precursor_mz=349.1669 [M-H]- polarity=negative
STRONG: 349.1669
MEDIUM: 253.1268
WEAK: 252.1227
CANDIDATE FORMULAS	C20H22N4O2 (-0.3 ppm), C10H20F2N10O2 (+0.9 ppm), C17H26ClF3N2 (+1.5 ppm); 23 CHNOPSFCl formulas within 5 ppm
FORMULA	C20H22N4O2
INSTRUMENT	Orbitrap ID-X
COLLISION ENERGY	20% (normalized)
